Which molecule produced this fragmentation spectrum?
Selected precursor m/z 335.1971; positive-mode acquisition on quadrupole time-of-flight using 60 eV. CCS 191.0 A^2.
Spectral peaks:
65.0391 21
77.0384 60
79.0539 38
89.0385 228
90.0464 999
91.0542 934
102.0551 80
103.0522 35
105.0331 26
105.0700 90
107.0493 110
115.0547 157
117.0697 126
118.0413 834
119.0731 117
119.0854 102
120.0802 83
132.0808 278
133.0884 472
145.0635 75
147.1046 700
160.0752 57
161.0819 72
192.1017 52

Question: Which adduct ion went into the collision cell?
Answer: [M+H]+
Question: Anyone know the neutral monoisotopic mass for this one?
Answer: 334.1893
Question: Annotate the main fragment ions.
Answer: 118.0413 C8H6O+, 91.0542 C7H7+, 90.0464 C7H6+
Question: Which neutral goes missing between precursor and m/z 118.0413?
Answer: C10H21N2O3
Question: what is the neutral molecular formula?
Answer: C18H26N2O4
Question: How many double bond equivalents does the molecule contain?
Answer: 7
Question: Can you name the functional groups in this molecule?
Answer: carboxylic acid; amide; tertiary amine; benzene ring; morpholine
Question: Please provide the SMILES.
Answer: c1(C(=O)N(C)C(C)C(=O)O)ccc(CN2CC(C)OC(C)C2)cc1
